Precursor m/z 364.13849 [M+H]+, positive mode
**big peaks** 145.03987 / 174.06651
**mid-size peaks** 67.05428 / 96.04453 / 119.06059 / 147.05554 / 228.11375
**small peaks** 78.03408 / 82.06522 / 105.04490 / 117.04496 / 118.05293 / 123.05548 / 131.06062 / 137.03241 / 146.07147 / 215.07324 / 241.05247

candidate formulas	C16H23F2NO4S (-1.0 ppm), C17H16F3N5O (+1.4 ppm), C11H21N7O5S (-3.5 ppm), C11H26FN3O5S2 (+3.9 ppm); 46 CHNOPSFCl formulas within 5 ppm
formula	C17H16F3N5O
fragments	174.06651 C9H8N3O+, 145.03987 C8H5N2O+, 119.06059 C7H7N2+
groups	amide; pyridine; piperidine; imidazole; pyrazole; trifluoromethyl
smiles	O=C(c1cnc2ccccn12)N1CCC(n2ccc(C(F)(F)F)n2)CC1
instrument	Orbitrap ID-X
collision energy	NCE 60
